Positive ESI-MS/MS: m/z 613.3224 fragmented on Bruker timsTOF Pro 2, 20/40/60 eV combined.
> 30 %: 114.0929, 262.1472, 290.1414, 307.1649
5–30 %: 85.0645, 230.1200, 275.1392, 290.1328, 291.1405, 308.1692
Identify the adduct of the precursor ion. [2M+H]+
Neutral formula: C16H22N2O4
Library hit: 2-(methoxymethyl)-1-[2-(3-methoxyphenyl)acetyl]pyrrolidine-2-carboxamide
What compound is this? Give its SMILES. COCC1(C(N)=O)CCCN1C(=O)Cc1cccc(OC)c1
